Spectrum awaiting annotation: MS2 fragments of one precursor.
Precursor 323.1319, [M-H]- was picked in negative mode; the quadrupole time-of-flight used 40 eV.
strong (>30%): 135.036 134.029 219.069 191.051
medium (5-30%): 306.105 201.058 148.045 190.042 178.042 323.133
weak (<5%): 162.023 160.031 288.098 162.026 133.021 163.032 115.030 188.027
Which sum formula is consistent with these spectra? C18H17FN4O. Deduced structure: NC1CN(C(=O)c2cc(F)cc3[nH]cnc23)CC1c1ccccc1.
